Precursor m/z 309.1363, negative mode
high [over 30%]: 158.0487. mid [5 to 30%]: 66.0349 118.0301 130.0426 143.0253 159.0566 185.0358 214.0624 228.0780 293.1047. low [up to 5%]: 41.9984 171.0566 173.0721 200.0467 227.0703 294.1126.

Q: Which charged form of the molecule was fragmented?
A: [M-H]-
Q: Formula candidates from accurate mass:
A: C8H20FN8O2P (+1.6 ppm), C17H18N4O2 (+1.9 ppm), C9H19F5N4O2 (+2.4 ppm), C13H23FO7 (+2.6 ppm), C14H22ClF3N2 (+3.9 ppm); 17 CHNOPSFCl formulas within 5 ppm
Q: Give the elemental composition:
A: C17H18N4O2
Q: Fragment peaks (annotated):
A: 214.0624 C11H8N3O2-; 185.0358 C10H5N2O2-; 158.0487 C9H6N2O-
Q: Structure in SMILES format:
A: COc1ccc(-c2[nH]ncc2C(=O)NCCn2cccc2)cc1
Q: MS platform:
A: Orbitrap ID-X
Q: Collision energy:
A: NCE 60
